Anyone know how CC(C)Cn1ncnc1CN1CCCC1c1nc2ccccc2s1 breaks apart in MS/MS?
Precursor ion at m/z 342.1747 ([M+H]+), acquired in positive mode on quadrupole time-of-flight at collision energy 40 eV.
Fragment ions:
mass	Relative intensity	annotation
82.066	22.9	C5H8N+
136.022	32.1	C7H6NS+
162.037	2.6	C9H8NS+
173.030	4.3	C10H7NS+
174.037	2.2	C10H8NS+
175.046	2.5	C10H9NS+
176.054	4.8	C10H10NS+
186.038	7.2	C11H8NS+
188.053	100.0	C11H10NS+
200.053	3.3	C12H10NS+
207.161	4.9	C11H19N4+
217.080	48.2	C12H13N2S+
